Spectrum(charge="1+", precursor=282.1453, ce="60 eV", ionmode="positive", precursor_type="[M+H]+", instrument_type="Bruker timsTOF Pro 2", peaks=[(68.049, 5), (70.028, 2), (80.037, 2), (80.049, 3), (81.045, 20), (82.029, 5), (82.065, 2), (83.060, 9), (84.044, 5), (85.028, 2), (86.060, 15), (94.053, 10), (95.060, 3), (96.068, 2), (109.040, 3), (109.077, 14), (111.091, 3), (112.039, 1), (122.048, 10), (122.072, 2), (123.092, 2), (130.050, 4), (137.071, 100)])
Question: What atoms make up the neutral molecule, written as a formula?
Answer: C13H19N3O4
Question: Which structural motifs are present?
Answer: carboxylic acid; amide; morpholine; pyrazole
Question: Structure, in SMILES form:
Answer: CCc1cc(C(=O)N2CCOCC2CC(=O)O)n(C)n1
